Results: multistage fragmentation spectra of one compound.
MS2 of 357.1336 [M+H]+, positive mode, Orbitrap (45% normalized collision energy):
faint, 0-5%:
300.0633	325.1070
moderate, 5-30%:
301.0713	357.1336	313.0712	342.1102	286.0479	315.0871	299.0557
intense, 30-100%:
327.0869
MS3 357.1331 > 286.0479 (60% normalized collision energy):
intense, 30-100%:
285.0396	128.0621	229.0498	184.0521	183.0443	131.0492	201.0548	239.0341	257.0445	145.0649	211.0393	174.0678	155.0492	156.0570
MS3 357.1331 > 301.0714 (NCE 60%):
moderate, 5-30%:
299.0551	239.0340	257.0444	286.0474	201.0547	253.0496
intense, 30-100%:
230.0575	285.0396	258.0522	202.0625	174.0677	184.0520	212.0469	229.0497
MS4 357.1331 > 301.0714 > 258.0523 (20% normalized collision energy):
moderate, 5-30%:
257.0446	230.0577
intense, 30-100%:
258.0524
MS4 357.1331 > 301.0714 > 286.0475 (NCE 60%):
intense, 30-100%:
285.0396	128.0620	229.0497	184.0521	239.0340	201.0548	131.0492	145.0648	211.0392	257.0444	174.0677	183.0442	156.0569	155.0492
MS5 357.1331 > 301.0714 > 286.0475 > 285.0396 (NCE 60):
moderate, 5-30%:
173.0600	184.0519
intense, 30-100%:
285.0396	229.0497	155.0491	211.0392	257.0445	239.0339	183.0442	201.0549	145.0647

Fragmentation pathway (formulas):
C20H21O6+ -(C5H11)-> C15H10O6+
C20H21O6+ -(C4H8)-> C16H13O6+ -(C2H3O)-> C14H10O5+
C20H21O6+ -(C4H8)-> C16H13O6+ -(CH3)-> C15H10O6+ -(H)-> C15H9O6+
- What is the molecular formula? C20H20O6
- Class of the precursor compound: Phenalenones
- Molecular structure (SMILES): COC1=C(O)c2c(O)c3c(c4c(C)cc(O)c(c24)C1=O)OC(C)C3(C)C
- Name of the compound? (+/-)-Deoxyherqueinone
